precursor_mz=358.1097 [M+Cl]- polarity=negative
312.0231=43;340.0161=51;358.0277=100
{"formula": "C16H22ClN3O2", "instrument": "Orbitrap ID-X", "collision_energy": "NCE 15/20/60 merged"}
